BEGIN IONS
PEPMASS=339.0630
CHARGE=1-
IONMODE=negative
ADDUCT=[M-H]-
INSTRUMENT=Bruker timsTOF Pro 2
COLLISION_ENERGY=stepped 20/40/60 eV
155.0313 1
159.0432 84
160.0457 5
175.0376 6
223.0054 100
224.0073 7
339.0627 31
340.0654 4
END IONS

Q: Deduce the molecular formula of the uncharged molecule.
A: C12H15F3N2O4S
Q: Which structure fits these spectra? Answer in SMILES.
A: CNC(=O)C(CO)NS(=O)(=O)c1ccc(C(F)(F)F)cc1C
